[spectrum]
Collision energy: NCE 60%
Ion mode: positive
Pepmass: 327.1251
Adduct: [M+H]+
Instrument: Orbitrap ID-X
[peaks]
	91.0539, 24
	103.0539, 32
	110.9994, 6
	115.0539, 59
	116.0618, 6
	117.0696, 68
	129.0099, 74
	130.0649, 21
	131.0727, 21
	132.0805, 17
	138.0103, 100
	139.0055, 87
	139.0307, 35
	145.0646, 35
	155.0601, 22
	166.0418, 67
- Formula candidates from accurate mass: C19H19ClN2O (-2.4 ppm), C16H22O5S (-3.0 ppm), C12H18F4N4S (-3.1 ppm); 29 CHNOPSFCl formulas within 5 ppm
- Deduce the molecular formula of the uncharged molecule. C19H19ClN2O
- Structure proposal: CCC(=NNC(=O)C1CC1c1ccccc1)c1cccc(Cl)c1
